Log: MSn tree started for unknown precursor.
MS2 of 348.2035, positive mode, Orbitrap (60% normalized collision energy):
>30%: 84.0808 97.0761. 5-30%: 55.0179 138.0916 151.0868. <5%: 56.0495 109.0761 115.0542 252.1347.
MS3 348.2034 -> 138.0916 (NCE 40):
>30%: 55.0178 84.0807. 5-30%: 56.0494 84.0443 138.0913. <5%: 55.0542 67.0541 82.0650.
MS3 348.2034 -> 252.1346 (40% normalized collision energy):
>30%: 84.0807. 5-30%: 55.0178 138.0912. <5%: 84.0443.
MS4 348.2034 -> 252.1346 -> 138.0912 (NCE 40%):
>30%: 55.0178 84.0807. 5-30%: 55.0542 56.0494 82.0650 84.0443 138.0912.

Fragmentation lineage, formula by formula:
C17H26N5O3+ -(C9H14N4O2)-> C8H12NO+
C17H26N5O3+ -(C5H8N2)-> C12H18N3O3+ -(C4H6N2O2)-> C8H12NO+
ADDUCT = [M+H]+
FORMULA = C17H25N5O3
SMILES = C(CC(=O)N1CCCC(OCc2nc(C)no2)C1)n1nc(C)cc1C
NAME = 3-(3,5-DIMETHYL-1H-PYRAZOL-1-YL)-1-{3-[(3-METHYL-1,2,4-OXADIAZOL-5-YL)METHOXY]PIPERIDIN-1-YL}PROPAN-1-ONE
